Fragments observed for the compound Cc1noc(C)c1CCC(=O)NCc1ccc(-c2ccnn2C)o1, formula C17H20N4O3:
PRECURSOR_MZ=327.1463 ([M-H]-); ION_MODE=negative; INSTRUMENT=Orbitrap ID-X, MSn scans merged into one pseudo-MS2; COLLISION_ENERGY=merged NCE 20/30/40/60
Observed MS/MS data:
m/z (Th);Relative %;Ion
41.003;8;C2HO-
41.998;28;CNO-
44.998;15;
54.035;17;C3H4N-
58.030;14;C2H4NO-
65.003;33;C4HO-
81.046;11;C4H5N2-
83.050;13;C5H7O-
94.030;9;C5H4NO-
106.066;4;C7H8N-
124.076;14;C7H10NO-
125.072;6;C6H9N2O-
147.056;31;C8H7N2O-
167.082;33;C8H11N2O2-
176.082;9;C9H10N3O-
327.146;100;C17H19N4O3-
